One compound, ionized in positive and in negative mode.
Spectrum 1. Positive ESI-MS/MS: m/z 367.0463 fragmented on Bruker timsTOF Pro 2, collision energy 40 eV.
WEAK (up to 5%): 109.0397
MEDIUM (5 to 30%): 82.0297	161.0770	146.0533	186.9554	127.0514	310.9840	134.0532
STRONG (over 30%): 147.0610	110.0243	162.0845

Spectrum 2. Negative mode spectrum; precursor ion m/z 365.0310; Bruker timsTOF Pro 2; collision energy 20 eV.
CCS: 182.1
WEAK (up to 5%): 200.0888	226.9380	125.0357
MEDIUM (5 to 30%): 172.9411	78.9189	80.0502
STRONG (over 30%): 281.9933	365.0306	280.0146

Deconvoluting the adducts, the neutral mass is 366.0390 from 367.0463 as [M+H]+, 366.0383 from 365.0310 as [M-H]-.
{"formula": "C16H16BrFN2O2", "fragments": "from the [M-H]- precursor, 281.9933 C12H10BrFNO-, 172.9411 C6H3BrF-, 80.0502 C5H6N-, 78.9189 Br-", "smiles": "Cc1cc(C(=O)NC(CC2CC2)c2cc(F)cc(Br)c2)on1"}
